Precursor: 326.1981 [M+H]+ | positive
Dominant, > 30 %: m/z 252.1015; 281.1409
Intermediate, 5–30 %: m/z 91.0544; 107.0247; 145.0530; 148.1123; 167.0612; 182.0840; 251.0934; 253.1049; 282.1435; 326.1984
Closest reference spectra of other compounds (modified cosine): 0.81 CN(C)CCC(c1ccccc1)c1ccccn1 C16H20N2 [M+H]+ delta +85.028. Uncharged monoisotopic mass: 325.1903. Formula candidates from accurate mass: C18H23N5O (+1.7 ppm), C12H25F2N5O3 (-5.3 ppm), C13H23F4N5 (+5.7 ppm), C14H29ClFN3O2 (-7.4 ppm), C15H27N5OS (-8.6 ppm); 21 CHNOPSFCl formulas within 10 ppm. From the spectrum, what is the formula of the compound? C18H23N5O. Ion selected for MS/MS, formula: C18H24N5O+. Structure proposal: CCN(Cc1ccc(CN(C)C)cc1)c1ncnc2onc(C)c12. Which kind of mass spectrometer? Bruker timsTOF Pro 2. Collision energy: stepped 20/40/60 eV. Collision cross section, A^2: 170.3.
